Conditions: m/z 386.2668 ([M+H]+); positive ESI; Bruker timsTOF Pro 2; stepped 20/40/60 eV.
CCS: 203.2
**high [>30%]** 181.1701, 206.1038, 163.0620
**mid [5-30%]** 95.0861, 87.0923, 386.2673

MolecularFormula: C20H31N7O. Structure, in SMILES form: C1CC2CC1C(N1CCN(C(=O)Nc3cnc(N4CCNCC4)nc3)CC1)C2.
